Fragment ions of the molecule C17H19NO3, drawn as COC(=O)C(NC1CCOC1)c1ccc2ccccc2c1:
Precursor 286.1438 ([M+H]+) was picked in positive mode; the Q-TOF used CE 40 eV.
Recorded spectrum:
[
127.055[0.04] "C10H7+"
128.063[0.19] "C10H8+"
141.071[0.05] "C11H9+"
143.086[0.06] "C11H11+"
155.050[0.16] "C11H7O+"
156.058[0.33] "C11H8O+"
171.081[1.00] "C12H11O+"
184.053[0.02] "C12H8O2+"
199.076[0.04] "C13H11O2+"
]
